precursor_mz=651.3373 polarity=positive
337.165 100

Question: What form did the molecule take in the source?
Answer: [2M+Na]+
Question: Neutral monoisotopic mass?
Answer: 314.1743
Question: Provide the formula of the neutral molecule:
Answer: C17H22N4O2
Question: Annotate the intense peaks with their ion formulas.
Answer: 337.165 C17H22N4NaO2+
Question: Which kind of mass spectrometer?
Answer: Bruker timsTOF Pro 2
Question: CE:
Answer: 60 eV
Question: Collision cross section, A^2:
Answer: 249.4
